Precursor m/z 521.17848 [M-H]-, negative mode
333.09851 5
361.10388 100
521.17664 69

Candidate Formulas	C23H28F2N6O4S (-0.6 ppm), C21H31FN2O12 (-0.7 ppm), C17H32FN10O2PS2 (-2.9 ppm), C15H36Cl2N10O2S2 (+3.1 ppm), C26H27F5N4S (-3.6 ppm); 219 CHNOPSFCl formulas within 5 ppm
Formula	C23H28F2N6O4S
Rdbe	12
Smiles	CCCSc1nc(NC2CC2c2ccc(F)c(F)c2)c2nnn(C3CC(OCCO)C(O)C3O)c2n1
Name	Ticagrelor
Instrument	Orbitrap ID-X
Collision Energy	NCE 20
